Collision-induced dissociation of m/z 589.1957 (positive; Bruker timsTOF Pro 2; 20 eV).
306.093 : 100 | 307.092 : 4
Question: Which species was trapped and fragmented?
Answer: [2M+Na]+
Question: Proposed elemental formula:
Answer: C11H16F3NO4
